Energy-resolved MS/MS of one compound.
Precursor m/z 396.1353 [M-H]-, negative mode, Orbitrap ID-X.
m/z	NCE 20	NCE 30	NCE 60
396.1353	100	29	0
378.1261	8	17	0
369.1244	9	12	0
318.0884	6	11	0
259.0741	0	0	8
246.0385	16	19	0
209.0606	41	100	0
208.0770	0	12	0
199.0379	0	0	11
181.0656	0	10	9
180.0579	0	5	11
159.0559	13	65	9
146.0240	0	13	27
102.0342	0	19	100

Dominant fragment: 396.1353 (C24H18N3O3-) at low energy, 102.0342 (C7H4N-) at high energy.
fragments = 378.1261 C24H16N3O2-; 318.0884 C18H12N3O3-; 209.0606 C14H9O2-; 208.0770 C14H10NO-; 199.0379 C10H5N3O2-; 181.0656 C13H9O-; 180.0579 C13H8O-; 159.0559 C9H7N2O-
formula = C24H19N3O3
smiles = Cn1nc(CNC(=O)c2ccccc2C(=O)c2ccccc2)c2ccccc2c1=O
